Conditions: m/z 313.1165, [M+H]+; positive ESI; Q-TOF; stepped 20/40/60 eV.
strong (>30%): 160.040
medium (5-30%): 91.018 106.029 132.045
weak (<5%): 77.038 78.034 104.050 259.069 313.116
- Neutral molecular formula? C15H15F3N2O2
- Please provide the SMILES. Cc1nc2c(C(=O)N(CC(F)(F)F)C3CCC3)cccc2o1
